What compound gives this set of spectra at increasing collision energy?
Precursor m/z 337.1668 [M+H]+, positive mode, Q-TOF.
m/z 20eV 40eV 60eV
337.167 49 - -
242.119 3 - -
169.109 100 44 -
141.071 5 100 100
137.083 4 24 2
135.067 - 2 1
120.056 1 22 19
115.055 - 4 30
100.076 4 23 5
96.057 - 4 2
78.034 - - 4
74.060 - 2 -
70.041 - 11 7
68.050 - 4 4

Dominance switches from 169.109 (C7H13N4O+) to 141.071 (C11H9+) across the collision energy range.
Major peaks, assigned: 169.109 C7H13N4O+; 141.071 C11H9+; 137.083 C6H9N4+; 120.056 C6H6N3+; 100.076 C5H10NO+; 70.041 C2H4N3+. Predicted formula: C19H20N4O2. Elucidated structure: COC1CC(c2ncn[nH]2)N(C(=O)Cc2cccc3ccccc23)C1.
